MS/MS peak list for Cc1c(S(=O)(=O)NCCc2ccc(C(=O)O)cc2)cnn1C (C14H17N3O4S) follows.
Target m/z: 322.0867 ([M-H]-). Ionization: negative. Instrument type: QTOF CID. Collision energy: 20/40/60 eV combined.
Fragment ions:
{"peaks": [[322.0878, 100], [135.0449, 55], [278.0979, 29], [95.0618, 13], [174.0340, 10], [91.0557, 9], [77.9658, 6], [159.0227, 3]]}
CCS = 167.4
